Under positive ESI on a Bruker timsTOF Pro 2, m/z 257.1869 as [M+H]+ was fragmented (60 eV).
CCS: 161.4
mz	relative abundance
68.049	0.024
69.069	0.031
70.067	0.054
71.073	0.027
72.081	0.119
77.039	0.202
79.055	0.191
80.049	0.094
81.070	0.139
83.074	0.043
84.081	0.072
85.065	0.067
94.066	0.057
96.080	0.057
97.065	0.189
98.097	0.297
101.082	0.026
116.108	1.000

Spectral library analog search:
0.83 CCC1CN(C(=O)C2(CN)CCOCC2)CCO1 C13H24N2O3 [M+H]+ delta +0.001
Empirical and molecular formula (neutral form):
C13H24N2O3
To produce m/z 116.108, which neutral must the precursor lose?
C7H11NO2
Which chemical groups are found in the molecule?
amide; primary amine; morpholine
Inferred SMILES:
CC1(C)CN(C(=O)C2(CN)CCOCC2)CCO1
